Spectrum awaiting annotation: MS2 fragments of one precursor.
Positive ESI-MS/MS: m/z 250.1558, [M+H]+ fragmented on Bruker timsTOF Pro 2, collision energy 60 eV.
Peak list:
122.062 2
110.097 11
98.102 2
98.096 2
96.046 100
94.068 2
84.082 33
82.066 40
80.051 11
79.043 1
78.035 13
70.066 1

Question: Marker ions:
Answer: 84.082 = tetrahydropyridinium (piperidine type)
Question: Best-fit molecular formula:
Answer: C13H19N3O2
Question: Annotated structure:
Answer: CC(Oc1cccnc1)C(=O)N1CCCC(N)C1
Question: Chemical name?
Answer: 1-(3-aminopiperidin-1-yl)-2-(pyridin-3-yloxy)propan-1-one
